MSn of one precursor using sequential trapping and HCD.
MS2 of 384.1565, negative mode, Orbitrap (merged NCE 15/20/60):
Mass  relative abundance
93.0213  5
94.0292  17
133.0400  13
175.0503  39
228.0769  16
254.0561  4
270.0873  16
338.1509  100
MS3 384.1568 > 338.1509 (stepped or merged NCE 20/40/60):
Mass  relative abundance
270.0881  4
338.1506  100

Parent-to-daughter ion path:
C20H22N3O5- -(CH2O2)-> C19H20N3O3-
Question: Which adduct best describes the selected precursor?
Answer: [M+HCOO]-
Question: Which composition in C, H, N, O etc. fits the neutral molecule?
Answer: C19H21N3O3
Question: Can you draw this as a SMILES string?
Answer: CC(=O)Nc1cccc(NC(=O)c2ccnc(OC3CCCC3)c2)c1
